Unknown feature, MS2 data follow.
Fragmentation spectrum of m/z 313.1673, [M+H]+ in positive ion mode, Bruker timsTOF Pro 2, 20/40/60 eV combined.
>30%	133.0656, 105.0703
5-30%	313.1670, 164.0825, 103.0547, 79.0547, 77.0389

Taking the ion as [M+H]+, the neutral mass is 313.1673 - 1.0073 = 312.1600 Da.
Accurate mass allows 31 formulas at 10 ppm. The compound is C17H20N4O2 (+4.5 ppm, 10 rings plus double bonds).
Assigned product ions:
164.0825 C8H10N3O+, loss of C9H11NO
133.0656 C9H9O+, loss of C8H12N4O
105.0703 C8H9+, loss of C9H12N4O2
103.0547 C8H7+, loss of C9H14N4O2
77.0389 C6H5+, loss of C11H16N4O2; phenyl
For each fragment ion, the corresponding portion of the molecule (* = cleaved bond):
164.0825 *C1CCN(c2cnn(C)c2)C1=O
133.0656 *C(=O)c1cccc(C)c1C
105.0703 *c1cccc(C)c1C
103.0547 *c1cccc(C)c1C
Identity: 2,3-dimethyl-N-[1-(1-methyl-1H-pyrazol-4-yl)-2-oxopyrrolidin-3-yl]benzamide, C17H20N4O2, structure Cc1cccc(C(=O)NC2CCN(c3cnn(C)c3)C2=O)c1C.
